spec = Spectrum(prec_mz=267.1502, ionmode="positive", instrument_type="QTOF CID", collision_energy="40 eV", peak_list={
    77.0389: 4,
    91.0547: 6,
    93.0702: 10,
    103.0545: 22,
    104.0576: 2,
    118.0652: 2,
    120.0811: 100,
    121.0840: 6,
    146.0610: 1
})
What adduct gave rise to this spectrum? [M+H]+. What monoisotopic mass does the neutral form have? 266.1419. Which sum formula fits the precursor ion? C17H19N2O+. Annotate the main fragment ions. 120.0811 C8H10N+, 103.0545 C8H7+, 93.0702 C7H9+. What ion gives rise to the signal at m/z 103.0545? C8H7+. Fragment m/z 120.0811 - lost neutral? C9H9NO. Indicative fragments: 120.0811 = phenylalanine immonium; 91.0547 = benzyl/tropylium; 77.0389 = phenyl. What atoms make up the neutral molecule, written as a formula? C17H18N2O. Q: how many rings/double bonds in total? 10. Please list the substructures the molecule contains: amide; primary amine; benzene ring. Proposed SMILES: NC(Cc1ccccc1)C(=O)N1Cc2ccccc2C1.
